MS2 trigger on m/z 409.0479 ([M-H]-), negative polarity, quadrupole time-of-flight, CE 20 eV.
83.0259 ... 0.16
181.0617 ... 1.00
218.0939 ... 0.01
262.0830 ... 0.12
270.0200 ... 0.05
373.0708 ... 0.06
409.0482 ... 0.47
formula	C17H16Cl2N4O4
precursor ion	C17H15Cl2N4O4-
smiles	C1(NC(=O)c2ncc(Cl)cc2Cl)C2CC1N(C(=O)CN1C(=O)CCC1=O)C2
